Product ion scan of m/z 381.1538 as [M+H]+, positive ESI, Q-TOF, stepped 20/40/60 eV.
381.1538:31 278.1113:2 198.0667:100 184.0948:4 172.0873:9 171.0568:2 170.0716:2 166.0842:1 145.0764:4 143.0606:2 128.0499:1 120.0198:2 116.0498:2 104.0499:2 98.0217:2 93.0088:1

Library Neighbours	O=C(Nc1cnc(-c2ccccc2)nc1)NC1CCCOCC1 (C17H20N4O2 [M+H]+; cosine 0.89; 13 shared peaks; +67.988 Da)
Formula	C18H19F3N4O2
Fragments	198.0667 C11H8N3O+; 184.0948 C7H13F3NO+; 172.0873 C10H10N3+
Smiles	O=C(Nc1cnc(-c2ccccc2)nc1)NC(CC1CCCO1)C(F)(F)F
Name	1-(2-phenylpyrimidin-5-yl)-3-[1,1,1-trifluoro-3-(oxolan-2-yl)propan-2-yl]urea
